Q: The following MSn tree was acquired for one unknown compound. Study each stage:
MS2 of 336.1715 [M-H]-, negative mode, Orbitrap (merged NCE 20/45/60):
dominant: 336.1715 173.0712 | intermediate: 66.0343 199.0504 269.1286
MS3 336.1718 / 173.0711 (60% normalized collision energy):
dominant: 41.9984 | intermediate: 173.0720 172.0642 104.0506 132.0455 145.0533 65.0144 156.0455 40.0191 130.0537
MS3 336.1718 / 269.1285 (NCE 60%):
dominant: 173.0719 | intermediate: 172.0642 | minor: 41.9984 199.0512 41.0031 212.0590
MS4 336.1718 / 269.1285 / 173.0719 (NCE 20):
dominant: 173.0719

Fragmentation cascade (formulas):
C20H22N3O2-, minus C10H13NO gives C10H9N2O-
C20H22N3O2-, minus C4H5N gives C16H17N2O2-, minus C6H8O gives C10H9N2O-
Provide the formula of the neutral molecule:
C20H23N3O2
Canonical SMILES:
Cc1cc(=O)[nH]c2cc(NC(=O)C(CC(C)C)n3cccc3)ccc12
